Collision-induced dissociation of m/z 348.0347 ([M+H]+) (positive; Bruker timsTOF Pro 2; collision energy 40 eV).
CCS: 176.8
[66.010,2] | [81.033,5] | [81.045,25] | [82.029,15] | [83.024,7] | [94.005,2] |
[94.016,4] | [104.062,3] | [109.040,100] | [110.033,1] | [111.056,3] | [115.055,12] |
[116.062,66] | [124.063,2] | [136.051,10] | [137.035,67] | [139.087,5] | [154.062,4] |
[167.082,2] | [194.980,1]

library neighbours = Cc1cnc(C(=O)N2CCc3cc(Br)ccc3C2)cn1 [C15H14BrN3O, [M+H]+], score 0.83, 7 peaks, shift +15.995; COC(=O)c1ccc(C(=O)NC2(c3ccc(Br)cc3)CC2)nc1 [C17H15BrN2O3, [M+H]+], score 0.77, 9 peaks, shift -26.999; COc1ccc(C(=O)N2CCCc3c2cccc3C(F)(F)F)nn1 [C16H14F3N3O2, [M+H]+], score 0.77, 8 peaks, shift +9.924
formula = C15H14BrN3O2
fragments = 137.035 C6H5N2O2+, 116.062 C9H8+, 109.040 C5H5N2O+, 82.029 C4H4NO+, 81.045 C4H5N2+
smiles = COc1ccc(C(=O)NC2(c3cccc(Br)c3)CC2)nn1
